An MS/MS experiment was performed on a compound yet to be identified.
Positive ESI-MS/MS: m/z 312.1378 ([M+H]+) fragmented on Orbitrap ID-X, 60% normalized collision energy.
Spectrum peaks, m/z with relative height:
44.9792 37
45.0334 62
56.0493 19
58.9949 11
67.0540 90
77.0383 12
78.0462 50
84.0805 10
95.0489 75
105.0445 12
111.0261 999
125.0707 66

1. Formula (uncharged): C14H21N3O3S
2. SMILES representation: COCC(=O)N1CCN(C(=O)NCc2ccc(C)s2)CC1
